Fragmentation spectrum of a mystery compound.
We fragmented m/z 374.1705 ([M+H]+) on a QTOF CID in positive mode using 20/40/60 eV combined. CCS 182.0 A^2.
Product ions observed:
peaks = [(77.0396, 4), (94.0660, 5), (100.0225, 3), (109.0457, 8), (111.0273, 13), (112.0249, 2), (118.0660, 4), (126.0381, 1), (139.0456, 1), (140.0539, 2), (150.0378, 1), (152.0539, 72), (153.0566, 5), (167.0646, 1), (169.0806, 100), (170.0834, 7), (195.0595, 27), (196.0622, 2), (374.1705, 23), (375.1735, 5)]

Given [M+H]+, one obtains M = 374.1705 - 1.0073 = 373.1632 Da.
10 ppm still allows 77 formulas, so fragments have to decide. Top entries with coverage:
C17H25F2N3O2S -0.9 ppm, 98%
C20H24FN3OS +2.2 ppm, 98%
C14H26F3N3O3S -3.9 ppm, 98%
No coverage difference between C20H24FN3OS and C17H25F2N3O2S was observed; formula = C20H24FN3OS (+2.2 ppm, RDBE 10).
Here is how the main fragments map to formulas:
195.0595 C9H11N2OS+, loss of C11H14FN
109.0457 C7H6F+, loss of C13H19N3OS; fluorobenzyl
Candidate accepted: n1c(C2CCCN2C(=O)NCC2(c3ccc(F)cc3)CCC2)csc1C, C20H24FN3OS.
Configuration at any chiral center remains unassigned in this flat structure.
